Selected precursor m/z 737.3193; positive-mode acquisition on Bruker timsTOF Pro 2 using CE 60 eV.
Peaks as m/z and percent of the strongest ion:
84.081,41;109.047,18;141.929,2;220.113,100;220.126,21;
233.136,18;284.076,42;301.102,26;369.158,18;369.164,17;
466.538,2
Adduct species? [2M+H]+. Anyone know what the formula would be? C18H25FN2O3S. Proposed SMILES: C1CCN(C(=O)Cc2ccc(F)cc2)CC1S(=O)(=O)NC1CCCC1.
